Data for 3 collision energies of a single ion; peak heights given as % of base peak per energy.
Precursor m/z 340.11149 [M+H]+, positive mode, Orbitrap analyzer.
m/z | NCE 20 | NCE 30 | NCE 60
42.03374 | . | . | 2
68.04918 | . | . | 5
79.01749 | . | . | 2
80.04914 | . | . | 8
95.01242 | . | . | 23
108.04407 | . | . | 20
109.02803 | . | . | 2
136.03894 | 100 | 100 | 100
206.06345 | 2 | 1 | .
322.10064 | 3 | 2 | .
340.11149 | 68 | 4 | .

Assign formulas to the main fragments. 136.03894 C7H6NO2+, 108.04407 C6H6NO+
Formula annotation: C18H17N3O2S
Molecular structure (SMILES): Cc1ccc(-c2nc(NC(=O)c3ccc(=O)n(C)c3)sc2C)cc1
